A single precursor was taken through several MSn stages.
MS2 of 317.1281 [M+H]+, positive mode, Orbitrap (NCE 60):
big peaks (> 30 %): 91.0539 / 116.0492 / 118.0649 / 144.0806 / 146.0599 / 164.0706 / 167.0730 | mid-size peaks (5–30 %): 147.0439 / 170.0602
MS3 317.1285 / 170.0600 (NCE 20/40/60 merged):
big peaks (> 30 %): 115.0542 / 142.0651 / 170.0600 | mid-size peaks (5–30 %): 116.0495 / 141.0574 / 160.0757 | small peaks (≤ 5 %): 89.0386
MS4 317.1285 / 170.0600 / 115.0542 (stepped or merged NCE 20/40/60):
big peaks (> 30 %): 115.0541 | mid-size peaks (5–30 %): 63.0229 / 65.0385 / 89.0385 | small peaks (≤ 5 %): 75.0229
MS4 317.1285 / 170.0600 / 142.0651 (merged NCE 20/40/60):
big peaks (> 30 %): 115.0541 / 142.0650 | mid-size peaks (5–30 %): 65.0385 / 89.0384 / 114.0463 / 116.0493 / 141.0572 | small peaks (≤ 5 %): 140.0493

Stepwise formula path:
C20H17N2O2+, minus C9H9NO gives C11H8NO+, minus C2HNO gives C9H7+
C20H17N2O2+, minus C9H9NO gives C11H8NO+, minus CO gives C10H8N+
{"formula": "C20H16N2O2", "name": "2-(5-methyl-1,2-benzisoxazol-3-yl)-N-(2-naphthyl)acetamide", "smiles": "Cc1ccc2onc(CC(=O)Nc3ccc4ccccc4c3)c2c1"}
